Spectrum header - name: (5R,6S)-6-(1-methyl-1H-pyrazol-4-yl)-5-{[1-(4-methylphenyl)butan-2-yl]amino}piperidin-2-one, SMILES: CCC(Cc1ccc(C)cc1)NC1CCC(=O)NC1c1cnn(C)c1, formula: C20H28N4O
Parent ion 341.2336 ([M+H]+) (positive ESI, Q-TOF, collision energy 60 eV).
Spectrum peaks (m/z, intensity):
77.0385,14 (C6H5+); 79.0539,13 (C6H7+); 95.0606,8 (C5H7N2+); 103.0542,11 (C8H7+); 105.0703,100 (C8H9+); 109.0760,3 (C6H9N2+); 119.0605,2 (C7H7N2+); 124.0870,4 (C6H10N3+)
CCS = 185.7
